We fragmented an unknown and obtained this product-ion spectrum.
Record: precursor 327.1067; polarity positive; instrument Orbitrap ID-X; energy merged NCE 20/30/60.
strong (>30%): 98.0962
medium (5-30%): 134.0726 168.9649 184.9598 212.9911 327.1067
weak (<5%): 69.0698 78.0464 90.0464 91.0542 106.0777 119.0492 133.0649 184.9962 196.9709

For [M+H]+ the neutral molecule weighs 327.1067 - 1.0073 = 326.0994.
The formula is C15H23BrN2O (+0.1 ppm, RDBE 5).
Fragment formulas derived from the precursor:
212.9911 C9H10BrO+, loss of C6H14N2
184.9598 C7H6BrO+, loss of C8H18N2
168.9649 C7H6Br+, loss of C8H18N2O
134.0726 C9H10O+, loss of C6H14BrN2
98.0962 C6H12N+, loss of C9H12BrNO
Likely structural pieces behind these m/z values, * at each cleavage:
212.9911 *Cc1cc(Br)ccc1OCC
168.9649 *Cc1cc(Br)ccc1*
134.0726 *Cc1cc(*)ccc1OCC
98.0962 *CC1CCNCC1
What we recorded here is N-(5-bromo-2-ethoxybenzyl)-N-(4-piperidinylmethyl)amine, with formula C15H23BrN2O and SMILES c1(Br)ccc(OCC)c(CNCC2CCNCC2)c1.
